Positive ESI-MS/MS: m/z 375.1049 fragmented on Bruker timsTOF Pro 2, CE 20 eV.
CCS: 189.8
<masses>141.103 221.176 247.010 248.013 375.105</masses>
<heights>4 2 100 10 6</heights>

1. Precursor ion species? [M+H]+
2. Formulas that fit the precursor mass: C11H18F4N6S2 (+1.5 ppm), C18H19ClN4OS (+2.2 ppm), C10H14F4N6O5 (+3.9 ppm), C24H16F2S (+9.5 ppm); 150 CHNOPSFCl formulas within 10 ppm
3. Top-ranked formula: C18H19ClN4OS
4. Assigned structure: CNC(=O)C1CCCN1Cc1c(-c2ccc(Cl)cc2)nc2sccn12
